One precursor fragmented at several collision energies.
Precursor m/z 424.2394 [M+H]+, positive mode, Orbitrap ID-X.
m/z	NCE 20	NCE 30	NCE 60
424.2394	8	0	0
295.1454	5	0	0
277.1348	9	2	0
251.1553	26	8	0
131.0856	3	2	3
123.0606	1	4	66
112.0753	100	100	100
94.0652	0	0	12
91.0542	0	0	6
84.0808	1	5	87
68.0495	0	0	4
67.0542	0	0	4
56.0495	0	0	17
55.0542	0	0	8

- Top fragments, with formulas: 251.1553 C14H20FN2O+; 123.0606 C8H8F+; 112.0753 C6H10NO+; 94.0652 C6H8N+; 84.0808 C5H10N+; 56.0495 C3H6N+
- Formula: C25H30FN3O2
- Which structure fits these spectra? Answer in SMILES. Cc1ccc(CNC(=O)C2CCN(C(=O)NC3CC(c4ccccc4)C3)CC2)cc1F
